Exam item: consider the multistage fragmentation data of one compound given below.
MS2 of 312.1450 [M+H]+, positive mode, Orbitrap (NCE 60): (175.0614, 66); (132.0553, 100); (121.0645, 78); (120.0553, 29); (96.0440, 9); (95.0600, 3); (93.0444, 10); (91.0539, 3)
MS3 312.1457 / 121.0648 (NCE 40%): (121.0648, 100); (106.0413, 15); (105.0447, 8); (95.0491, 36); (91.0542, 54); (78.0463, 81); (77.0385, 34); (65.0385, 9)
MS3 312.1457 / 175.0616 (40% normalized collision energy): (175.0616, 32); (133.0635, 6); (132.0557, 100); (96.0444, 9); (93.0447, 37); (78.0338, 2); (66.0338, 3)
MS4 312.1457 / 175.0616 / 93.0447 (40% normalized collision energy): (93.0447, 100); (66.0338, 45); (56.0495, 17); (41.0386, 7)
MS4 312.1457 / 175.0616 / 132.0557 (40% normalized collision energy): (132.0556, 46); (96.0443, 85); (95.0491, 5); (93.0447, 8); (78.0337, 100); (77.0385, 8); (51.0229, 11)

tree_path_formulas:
C16H18N5O2+, minus C8H9N5O gives C8H9O+
C16H18N5O2+, minus C8H11NO gives C8H7N4O+, minus CHNO gives C7H6N3+
Formula	C16H17N5O2
Smiles	COc1ccc(CNC(=O)NCc2nnc3ccccn23)cc1
